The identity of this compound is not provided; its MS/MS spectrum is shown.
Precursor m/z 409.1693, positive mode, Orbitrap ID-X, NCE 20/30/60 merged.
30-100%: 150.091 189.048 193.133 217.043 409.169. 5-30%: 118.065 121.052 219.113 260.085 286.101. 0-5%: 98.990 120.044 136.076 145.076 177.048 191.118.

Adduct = [M+H]+
Formula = C22H24N4O2S
Smiles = COc1ccccc1N1CCN(C(=O)Cc2csc(Nc3ccccc3)n2)CC1
